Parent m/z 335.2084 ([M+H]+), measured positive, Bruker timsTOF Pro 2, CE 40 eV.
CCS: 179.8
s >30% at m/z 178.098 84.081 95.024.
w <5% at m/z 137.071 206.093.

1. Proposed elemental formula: C17H26N4O3
2. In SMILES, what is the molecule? CC(C)n1nccc1C(=O)N1CCCCC1C(=O)N1CCOCC1
3. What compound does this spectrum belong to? 4-{1-[1-(propan-2-yl)-1H-pyrazole-5-carbonyl]piperidine-2-carbonyl}morpholine
